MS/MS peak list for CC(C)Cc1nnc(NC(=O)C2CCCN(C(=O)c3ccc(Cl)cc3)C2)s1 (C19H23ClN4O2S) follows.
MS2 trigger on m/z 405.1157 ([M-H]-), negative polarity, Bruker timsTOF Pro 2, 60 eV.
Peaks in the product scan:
mz,intensity
111.0013,371
153.0115,124
154.0056,29
154.9906,328
180.0217,999
222.0689,79
236.0487,33
290.0705,471
Collision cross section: 201.6
